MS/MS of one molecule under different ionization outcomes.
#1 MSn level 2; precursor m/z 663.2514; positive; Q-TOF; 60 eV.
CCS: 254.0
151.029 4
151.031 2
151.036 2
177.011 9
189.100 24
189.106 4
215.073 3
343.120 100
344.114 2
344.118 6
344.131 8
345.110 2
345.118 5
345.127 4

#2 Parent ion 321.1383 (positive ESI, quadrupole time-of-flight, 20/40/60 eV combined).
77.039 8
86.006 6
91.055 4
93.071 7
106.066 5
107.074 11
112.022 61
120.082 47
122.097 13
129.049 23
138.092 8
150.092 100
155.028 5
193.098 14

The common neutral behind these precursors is 320.1311 from 663.2514 as [2M+Na]+, 320.1310 from 321.1383 as [M+H]+.
Candidate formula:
C15H20N4O2S
Fragment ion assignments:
from the [M+H]+ precursor, 193.098 C10H13N2O2+; 150.092 C9H12NO+; 129.049 C5H9N2S+; 120.082 C8H10N+; 112.022 C5H6NS+
Which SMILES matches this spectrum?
COc1nc(C)cc(C)c1CNC(=O)NC(C)c1nccs1
